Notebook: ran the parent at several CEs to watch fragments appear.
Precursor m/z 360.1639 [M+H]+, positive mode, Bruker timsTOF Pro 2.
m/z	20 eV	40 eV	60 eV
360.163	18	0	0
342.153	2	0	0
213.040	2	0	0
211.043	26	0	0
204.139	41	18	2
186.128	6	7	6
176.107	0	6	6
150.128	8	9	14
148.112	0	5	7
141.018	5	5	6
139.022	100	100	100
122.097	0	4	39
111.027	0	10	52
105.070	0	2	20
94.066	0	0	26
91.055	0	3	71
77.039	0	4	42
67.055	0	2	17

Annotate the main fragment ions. 211.043 C10H11O3S+, 204.139 C13H18NO+, 150.128 C10H16N+, 139.022 C7H7OS+, 122.097 C8H12N+, 111.027 C6H7S+, 105.070 C8H9+, 91.055 C7H7+
Candidate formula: C20H25NO3S
Structural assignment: CCc1cccc(CC)c1NC(=O)CCS(=O)(=O)c1ccc(C)cc1
